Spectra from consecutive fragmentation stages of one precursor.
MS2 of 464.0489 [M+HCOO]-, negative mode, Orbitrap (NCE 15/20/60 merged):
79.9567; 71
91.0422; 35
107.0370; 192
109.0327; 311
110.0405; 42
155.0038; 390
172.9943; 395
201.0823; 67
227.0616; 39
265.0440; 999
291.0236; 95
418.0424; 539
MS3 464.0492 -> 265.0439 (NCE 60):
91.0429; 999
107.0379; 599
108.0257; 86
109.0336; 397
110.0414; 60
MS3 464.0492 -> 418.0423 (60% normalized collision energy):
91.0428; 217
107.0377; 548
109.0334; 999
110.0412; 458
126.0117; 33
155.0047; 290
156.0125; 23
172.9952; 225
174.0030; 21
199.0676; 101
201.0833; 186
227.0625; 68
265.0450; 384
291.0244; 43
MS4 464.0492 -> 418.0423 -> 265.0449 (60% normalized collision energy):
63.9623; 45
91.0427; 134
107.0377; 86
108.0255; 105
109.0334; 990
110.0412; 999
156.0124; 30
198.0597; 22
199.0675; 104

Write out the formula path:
C20H16ClFN3O5S- -(CH2O2)-> C19H14ClFN3O3S- -(C7H4ClNO)-> C12H10FN2O2S-
Question: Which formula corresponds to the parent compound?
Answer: C19H15ClFN3O3S
Question: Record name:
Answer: 4-{[(4-chloroanilino)carbonyl]amino}-N-(4-fluorophenyl)benzenesulfonamide
Question: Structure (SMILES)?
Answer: c1(Cl)ccc(NC(=O)Nc2ccc(S(=O)(=O)Nc3ccc(F)cc3)cc2)cc1
